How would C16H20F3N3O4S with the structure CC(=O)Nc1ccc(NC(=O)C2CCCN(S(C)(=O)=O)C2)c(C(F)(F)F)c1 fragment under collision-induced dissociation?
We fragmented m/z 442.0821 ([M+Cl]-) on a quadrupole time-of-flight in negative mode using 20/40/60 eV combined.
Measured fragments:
strong (>30%): 406.1052 [C16H19F3N3O4S-] 328.1282 [C15H17F3N3O2-]
medium (5-30%): 217.0584
weak (<5%): 268.1118 326.1141 266.1133 217.0672 197.0437 308.1186 286.1175 [C13H15F3N3O-] 299.1001 240.0841
